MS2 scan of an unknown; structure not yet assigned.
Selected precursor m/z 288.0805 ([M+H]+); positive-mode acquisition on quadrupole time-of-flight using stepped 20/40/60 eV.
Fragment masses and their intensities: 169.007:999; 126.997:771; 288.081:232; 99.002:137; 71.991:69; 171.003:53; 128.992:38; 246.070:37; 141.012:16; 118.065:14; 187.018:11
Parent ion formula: C14H14N3O2S+
What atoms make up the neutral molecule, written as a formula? C14H13N3O2S
Can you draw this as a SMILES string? CC(=O)Nc1nc(C(=O)N2CCc3ccccc32)cs1
